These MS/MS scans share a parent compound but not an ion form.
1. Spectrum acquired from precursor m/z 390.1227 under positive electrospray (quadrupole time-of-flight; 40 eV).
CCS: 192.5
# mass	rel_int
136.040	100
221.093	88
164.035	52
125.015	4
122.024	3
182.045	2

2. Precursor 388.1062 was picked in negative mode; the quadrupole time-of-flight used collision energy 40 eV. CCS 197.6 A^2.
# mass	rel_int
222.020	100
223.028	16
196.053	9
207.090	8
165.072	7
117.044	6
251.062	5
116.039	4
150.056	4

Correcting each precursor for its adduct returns 389.1154 from 390.1227 as [M+H]+, 389.1135 from 388.1062 as [M-H]-.
Formula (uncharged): C19H20ClN3O4. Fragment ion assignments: from the [M+H]+ precursor, 221.093 C11H13N2O3+, 164.035 C8H6NO3+, 136.040 C7H6NO2+, 125.015 C7H6Cl+. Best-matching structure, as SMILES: c1(Cl)ccc(CNC(=O)CN(CC)C(=O)c2cccc(C(=O)OC)n2)cc1.
